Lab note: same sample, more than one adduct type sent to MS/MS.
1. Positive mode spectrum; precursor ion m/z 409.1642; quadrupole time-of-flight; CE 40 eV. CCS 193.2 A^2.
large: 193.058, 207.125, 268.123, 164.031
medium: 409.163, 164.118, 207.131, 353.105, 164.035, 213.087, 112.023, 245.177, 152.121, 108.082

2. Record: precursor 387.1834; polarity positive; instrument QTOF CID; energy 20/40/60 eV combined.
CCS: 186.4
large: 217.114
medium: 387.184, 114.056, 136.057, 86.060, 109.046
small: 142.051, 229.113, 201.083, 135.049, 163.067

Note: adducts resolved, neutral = 386.1750 from 409.1642 as [M+Na]+; 386.1761 from 387.1834 as [M+H]+.
{"formula": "C20H23FN4O3", "fragments": "from the [M+H]+ precursor, 217.114 C13H14FN2+; 142.051 C6H8NO3+; 114.056 C5H8NO2+; 109.046 C7H6F+; 86.060 C4H8NO+", "smiles": "CC1(C)CN(C(=O)CN2CCOCC2=O)C1c1nccn1-c1ccc(F)cc1"}
